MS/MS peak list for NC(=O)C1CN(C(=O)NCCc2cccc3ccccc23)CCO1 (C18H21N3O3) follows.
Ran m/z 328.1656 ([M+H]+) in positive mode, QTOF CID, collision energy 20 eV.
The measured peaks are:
131.0819/100.0 = C5H11N2O2+,
328.1659/44.9 = C18H22N3O3+,
86.0607/22.9 = C4H8NO+,
283.1448/15.9 = C17H19N2O2+,
155.0858/12.9 = C12H11+,
129.0664/5.4 = C5H9N2O2+,
172.1129/4.2 = C12H14N+
Ion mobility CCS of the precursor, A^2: 168.7
